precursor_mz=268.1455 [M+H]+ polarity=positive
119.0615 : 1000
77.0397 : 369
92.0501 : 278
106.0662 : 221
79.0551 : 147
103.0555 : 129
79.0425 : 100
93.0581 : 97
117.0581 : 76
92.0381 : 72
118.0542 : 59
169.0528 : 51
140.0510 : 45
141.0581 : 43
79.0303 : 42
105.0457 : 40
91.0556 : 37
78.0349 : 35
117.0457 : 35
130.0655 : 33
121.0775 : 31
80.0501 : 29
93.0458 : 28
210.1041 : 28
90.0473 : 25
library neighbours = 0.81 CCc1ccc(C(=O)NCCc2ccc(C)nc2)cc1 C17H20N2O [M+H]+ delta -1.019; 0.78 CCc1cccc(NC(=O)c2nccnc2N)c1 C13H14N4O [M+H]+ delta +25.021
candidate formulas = C13H18FN3O2 (-0.3 ppm), C15H22ClNO (-2.9 ppm), C16H17N3O (+4.0 ppm), C8H21N5O3S (+6.4 ppm), C9H14FN9 (+9.7 ppm); 12 CHNOPSFCl formulas within 10 ppm
formula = C16H17N3O
precursor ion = C16H18N3O+
fragments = 119.0615 C7H7N2+, 117.0581 C8H7N+, 106.0662 C7H8N+, 103.0555 C8H7+, 93.0581 C6H7N+, 92.0501 C6H6N+, 79.0551 C6H7+, 77.0397 C6H5+
smiles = CCc1ccc(NC(=O)c2ccnc(C3CC3)n2)cc1
instrument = Bruker timsTOF Pro 2
collision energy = 60 eV
ccs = 173.3
